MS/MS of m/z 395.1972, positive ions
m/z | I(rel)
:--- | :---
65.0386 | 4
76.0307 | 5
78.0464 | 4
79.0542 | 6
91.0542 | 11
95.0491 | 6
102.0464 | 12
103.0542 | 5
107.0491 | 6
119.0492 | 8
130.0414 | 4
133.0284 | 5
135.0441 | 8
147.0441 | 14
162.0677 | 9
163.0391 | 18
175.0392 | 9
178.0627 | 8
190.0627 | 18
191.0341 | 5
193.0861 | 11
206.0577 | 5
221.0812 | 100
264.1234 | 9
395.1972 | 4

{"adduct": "[M+H]+", "neutral_mass": "394.1893", "candidate_formulas": "C14H28FN6O4P (+1.4 ppm), C23H26N2O4 (+1.7 ppm), C24H22N6 (-1.7 ppm), C22H31ClO4 (-3.0 ppm); 42 CHNOPSFCl formulas within 5 ppm", "formula": "C23H26N2O4", "fragments": "221.0812 C12H13O4+; 190.0627 C11H10O3+; 163.0391 C9H7O3+; 147.0441 C9H7O2+; 91.0542 C7H7+", "diagnostic_ions": "163.0391 = caffeoyl acylium, 147.0441 = coumaroyl acylium, 91.0542 = benzyl/tropylium", "name": "TG4-155", "smiles": "COc1cc(C=CC(=O)NCCn2c(C)cc3ccccc32)cc(OC)c1OC", "instrument": "Orbitrap ID-X, MSn scans merged into one pseudo-MS2", "collision_energy": "NCE 15/20/40/60 merged"}
